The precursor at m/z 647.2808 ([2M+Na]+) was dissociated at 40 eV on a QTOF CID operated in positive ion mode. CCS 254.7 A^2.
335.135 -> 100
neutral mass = 312.1449
formula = C16H19F3N2O
